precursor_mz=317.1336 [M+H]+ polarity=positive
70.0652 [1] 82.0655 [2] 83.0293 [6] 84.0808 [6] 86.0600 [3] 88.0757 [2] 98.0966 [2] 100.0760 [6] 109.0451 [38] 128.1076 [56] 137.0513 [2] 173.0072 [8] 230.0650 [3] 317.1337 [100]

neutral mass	316.1257
candidate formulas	C14H21FN2O3S (+2.0 ppm), C13H23ClF2O4 (+3.3 ppm), C10H20F3N4O2P (-4.0 ppm), C17H20N2O2S (+5.6 ppm); 51 CHNOPSFCl formulas within 10 ppm
formula	C14H21FN2O3S
fragments	173.0072 C7H6FO2S+; 128.1076 C7H14NO+; 109.0451 C7H6F+; 100.0760 C5H10NO+; 84.0808 C5H10N+
smiles	Cc1ccc(S(=O)(=O)NC(C)CN2CCOCC2)cc1F
instrument	Bruker timsTOF Pro 2
collision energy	20/40/60 eV combined
ccs	169.6
